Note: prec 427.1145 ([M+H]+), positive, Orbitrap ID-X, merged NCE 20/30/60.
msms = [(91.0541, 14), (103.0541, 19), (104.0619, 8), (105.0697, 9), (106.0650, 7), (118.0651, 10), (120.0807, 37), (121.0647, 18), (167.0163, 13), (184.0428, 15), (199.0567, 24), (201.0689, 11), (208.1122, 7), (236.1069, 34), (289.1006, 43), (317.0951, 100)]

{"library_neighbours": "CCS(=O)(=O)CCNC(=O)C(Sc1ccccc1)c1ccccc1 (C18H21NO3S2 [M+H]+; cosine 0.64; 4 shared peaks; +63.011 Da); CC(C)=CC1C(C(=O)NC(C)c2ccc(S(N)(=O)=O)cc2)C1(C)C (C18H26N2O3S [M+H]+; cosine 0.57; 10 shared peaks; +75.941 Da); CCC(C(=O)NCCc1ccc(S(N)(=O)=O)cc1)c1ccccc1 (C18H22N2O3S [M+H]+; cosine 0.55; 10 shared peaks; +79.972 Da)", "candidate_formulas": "C22H22N2O3S2 (+0.1 ppm), C10H21ClF2N6O8 (-1.2 ppm), C19H20F2N2O5S (+2.6 ppm), C22H16F6O2 (+4.2 ppm), C21H18F4O5 (-4.3 ppm); 138 CHNOPSFCl formulas within 5 ppm", "formula": "C22H22N2O3S2", "class": "Benzene and substituted derivatives / Benzenesulfonamides", "groups": "amide, sulfonamide, thioether, benzene ring", "smiles": "NS(=O)(=O)c1ccc(CCNC(=O)C(Sc2ccccc2)c2ccccc2)cc1"}
